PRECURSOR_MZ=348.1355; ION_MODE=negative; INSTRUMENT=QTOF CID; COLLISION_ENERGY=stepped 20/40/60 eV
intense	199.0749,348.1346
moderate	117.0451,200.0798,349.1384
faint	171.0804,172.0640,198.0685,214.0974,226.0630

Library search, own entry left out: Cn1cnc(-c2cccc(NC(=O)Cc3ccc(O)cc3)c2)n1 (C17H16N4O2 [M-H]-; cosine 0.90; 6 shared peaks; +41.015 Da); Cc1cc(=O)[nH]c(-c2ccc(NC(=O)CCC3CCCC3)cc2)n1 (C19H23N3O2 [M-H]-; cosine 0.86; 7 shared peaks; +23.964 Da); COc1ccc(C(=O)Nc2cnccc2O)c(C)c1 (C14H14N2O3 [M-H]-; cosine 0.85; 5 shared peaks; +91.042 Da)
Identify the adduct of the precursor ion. [M-H]-
What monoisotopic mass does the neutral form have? 349.1426
Neutral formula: C20H19N3O3
Best-matching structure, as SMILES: COc1ccc(CC(=O)Nc2ccc(-c3nc(C)cc(=O)[nH]3)cc2)cc1
